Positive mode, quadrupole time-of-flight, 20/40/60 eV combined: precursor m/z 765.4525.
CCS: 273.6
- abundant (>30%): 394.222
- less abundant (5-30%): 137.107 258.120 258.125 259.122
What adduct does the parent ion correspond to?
[2M+Na]+
Anyone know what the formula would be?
C20H29N5O2
Can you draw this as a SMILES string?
Cc1nn(C)c(C)c1C(C)NC(=O)c1ccc(N2CC(C)OC(C)C2)nc1
So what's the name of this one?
6-(2,6-dimethylmorpholin-4-yl)-N-[1-(1,3,5-trimethyl-1H-pyrazol-4-yl)ethyl]pyridine-3-carboxamide
